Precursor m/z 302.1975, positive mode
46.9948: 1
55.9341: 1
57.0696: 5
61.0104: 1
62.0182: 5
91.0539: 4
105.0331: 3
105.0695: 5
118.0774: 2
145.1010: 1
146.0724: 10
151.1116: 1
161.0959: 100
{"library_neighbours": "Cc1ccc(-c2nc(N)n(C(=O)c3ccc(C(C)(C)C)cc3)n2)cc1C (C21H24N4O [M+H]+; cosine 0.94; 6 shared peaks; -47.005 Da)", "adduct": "[M+H]+", "formula": "C16H23N5O", "precursor_ion": "C16H24N5O+", "fragments": "161.0959 C11H13O+; 57.0696 C4H9+", "smiles": "CCCCn1nnc(NC(=O)c2ccc(C(C)(C)C)cc2)n1", "name": "4-tert-butyl-N-(2-butyl-2H-tetrazol-5-yl)benzamide", "instrument": "Orbitrap ID-X", "collision_energy": "60% (normalized)"}
